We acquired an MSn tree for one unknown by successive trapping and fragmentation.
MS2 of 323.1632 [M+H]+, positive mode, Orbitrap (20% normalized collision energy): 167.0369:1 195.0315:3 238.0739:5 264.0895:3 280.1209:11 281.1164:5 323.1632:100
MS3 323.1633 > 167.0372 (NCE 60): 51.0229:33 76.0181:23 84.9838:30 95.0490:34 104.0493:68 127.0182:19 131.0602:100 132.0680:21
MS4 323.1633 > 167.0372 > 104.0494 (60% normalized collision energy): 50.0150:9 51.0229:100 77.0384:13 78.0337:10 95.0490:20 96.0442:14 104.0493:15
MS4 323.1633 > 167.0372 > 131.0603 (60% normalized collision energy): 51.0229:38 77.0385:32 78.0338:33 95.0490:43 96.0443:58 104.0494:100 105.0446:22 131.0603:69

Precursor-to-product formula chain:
C16H24ClN4O+ -(C8H16N2O)-> C8H8ClN2+ -(ClH)-> C8H7N2+
Formula	C16H23ClN4O
Smiles	C1CN(C(=O)c2cc(NC3CC3)ncc2Cl)CCN1C(C)C
